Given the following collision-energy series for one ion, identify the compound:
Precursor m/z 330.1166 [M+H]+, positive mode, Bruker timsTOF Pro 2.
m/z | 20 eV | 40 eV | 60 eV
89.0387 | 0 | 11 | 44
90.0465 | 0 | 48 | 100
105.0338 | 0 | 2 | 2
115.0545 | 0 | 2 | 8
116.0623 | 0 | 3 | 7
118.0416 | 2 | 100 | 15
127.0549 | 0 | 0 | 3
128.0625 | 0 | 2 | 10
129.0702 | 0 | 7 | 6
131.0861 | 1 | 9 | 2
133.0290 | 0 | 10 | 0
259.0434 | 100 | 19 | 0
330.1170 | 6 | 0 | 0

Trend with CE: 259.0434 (C14H11O3S+) dominant early, 90.0465 (C7H6+) dominant late.
1. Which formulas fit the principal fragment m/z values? 259.0434 C14H11O3S+; 118.0416 C8H6O+; 90.0465 C7H6+; 89.0387 C7H5+
2. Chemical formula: C18H19NO3S
3. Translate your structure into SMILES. CN(C(=O)c1cccc(CS(=O)(=O)c2ccccc2)c1)C1CC1
